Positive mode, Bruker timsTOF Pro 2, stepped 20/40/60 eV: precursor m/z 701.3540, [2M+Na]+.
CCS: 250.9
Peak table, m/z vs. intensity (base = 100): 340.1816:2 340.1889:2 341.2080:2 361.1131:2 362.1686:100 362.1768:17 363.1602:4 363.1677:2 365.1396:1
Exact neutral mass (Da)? 339.1808. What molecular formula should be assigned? C17H21N7O. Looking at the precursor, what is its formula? C34H42N14NaO2+. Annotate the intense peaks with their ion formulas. 362.1686 C17H21N7NaO+.
